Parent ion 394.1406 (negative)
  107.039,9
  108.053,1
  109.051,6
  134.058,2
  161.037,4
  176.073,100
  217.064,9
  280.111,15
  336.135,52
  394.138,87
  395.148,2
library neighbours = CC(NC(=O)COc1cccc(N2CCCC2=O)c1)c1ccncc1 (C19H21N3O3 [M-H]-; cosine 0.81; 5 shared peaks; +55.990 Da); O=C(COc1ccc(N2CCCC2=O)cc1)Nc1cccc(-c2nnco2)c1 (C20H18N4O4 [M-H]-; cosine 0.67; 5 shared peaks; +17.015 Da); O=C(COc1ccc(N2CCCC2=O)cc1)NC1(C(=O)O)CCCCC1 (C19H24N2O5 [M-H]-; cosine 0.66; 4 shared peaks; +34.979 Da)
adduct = [M-H]-
formula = C21H21N3O5
smiles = O=C(COc1ccc(N2CCCC2=O)cc1)Nc1ccc2c(c1)NC(=O)C(C)O2
instrument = Bruker timsTOF Pro 2
collision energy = stepped 20/40/60 eV
ccs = 210.8
